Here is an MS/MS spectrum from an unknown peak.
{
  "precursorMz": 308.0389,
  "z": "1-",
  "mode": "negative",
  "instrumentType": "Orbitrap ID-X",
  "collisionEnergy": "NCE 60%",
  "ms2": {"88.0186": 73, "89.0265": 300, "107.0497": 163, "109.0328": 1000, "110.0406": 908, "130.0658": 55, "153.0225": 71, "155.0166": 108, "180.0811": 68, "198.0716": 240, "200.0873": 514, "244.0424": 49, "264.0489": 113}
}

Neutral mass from [M-H]-: 308.0389 + 1.0073 = 309.0462 Da.
For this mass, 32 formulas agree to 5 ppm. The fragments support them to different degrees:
C9H13ClFN5O2S -0.2 ppm, 76%
C15H13F2NS2 +1.4 ppm, 89%
C10H17ClN3O2PS -1.9 ppm, 99%
C14H12FNO4S -3.0 ppm, 100%
Note: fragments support C14H12FNO4S best. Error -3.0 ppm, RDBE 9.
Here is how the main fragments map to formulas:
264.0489 C13H11FNO2S-, loss of carbon dioxide (CO2)
155.0166 C7H7O2S-, loss of C7H4FNO2
110.0406 C6H5FN-, loss of C8H6O4S
89.0265 C6H3N-, loss of C8H8FO4S
88.0186 C6H2N-, loss of C8H9FO4S
Substructure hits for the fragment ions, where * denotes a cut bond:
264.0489 *c1ccc(NS(=O)(=O)c2cccc(C)c2)cc1F
155.0166 *S(=O)(=O)c1cccc(C)c1
110.0406 *Nc1ccc(*)c(F)c1
It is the C14H12FNO4S compound drawn as c1ccc(C)cc1S(=O)(=O)Nc1ccc(C(=O)O)c(F)c1.
